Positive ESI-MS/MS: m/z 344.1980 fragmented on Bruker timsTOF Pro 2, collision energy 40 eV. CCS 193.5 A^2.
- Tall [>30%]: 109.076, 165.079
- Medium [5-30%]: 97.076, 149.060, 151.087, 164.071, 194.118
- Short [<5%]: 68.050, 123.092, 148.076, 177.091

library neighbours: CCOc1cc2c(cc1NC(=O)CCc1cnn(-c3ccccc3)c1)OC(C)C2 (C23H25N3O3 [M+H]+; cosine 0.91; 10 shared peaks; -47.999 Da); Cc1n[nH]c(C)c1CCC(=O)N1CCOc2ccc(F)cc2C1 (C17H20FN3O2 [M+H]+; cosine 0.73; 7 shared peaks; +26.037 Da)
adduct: [M+H]+
formula: C19H25N3O3
precursor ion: C19H26N3O3+
fragments: 165.079 C9H11NO2+, 164.071 C9H10NO2+, 151.087 C8H11N2O+, 149.060 C9H9O2+, 109.076 C6H9N2+
smiles: CCOc1cc2c(cc1NC(=O)CCc1cn(C)nc1C)OC(C)C2
